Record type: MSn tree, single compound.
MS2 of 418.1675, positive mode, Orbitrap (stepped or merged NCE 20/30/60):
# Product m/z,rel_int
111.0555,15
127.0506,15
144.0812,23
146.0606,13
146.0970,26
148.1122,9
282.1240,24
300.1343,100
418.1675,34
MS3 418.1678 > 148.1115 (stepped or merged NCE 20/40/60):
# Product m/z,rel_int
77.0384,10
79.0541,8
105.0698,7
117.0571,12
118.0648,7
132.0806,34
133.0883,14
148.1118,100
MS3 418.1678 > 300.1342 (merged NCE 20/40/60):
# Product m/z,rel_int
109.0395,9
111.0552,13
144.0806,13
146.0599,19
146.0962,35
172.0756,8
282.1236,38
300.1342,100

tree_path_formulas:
C23H21FN5O2+ -(C13H7FN4O2)-> C10H14N+
1. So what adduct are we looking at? [M+H]+
2. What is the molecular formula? C23H20FN5O2
3. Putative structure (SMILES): n1c(-c2cn(CC(=O)Nc3ccc4c(c3)CCC4)c(C)n2)noc1-c1ccc(F)cc1
